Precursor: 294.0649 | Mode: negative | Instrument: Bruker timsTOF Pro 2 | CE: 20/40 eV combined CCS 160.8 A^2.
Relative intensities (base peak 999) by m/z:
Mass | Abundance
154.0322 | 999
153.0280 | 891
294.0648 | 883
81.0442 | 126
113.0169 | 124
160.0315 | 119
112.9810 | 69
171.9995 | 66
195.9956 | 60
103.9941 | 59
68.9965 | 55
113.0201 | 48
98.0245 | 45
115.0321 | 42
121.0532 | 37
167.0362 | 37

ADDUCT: [M-H]-
NEUTRAL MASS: 295.0715
FORMULA: C9H12F3N5OS
FRAGMENTS: 103.9941 C3F2NO-, 68.9965 CF3-
SMILES: c1(N)nnc(SCC(=O)NCC(F)(F)F)n1CC=C
